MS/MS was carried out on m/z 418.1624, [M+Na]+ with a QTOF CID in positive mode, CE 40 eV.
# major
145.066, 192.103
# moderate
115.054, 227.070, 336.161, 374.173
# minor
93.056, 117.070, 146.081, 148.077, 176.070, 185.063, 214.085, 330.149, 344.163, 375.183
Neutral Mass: 395.1733
Precursor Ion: C23H25NNaO5+
Fragments: 374.173 C22H25NNaO3+; 336.161 C21H22NO3+; 227.070 C14H11O3+; 192.103 C11H14NO2+; 145.066 C10H9O+
Neutral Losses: CO2 (carbon dioxide) to 374.173
Formula: C23H25NO5
Rdbe: 12
Groups: carboxylic acid; amide; methoxy; benzene ring
Smiles: COc1cc2c(cc1OC)C(CC(=O)O)N(C(=O)c1ccc3c(c1)CCC3)CC2
